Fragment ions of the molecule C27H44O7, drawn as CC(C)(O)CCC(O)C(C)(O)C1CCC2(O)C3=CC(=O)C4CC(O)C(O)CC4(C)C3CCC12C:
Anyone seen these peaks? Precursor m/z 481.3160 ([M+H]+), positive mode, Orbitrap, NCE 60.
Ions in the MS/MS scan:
69.070=100
79.054=30
81.070=99
93.070=36
107.085=62
123.080=30
145.101=33
173.096=37
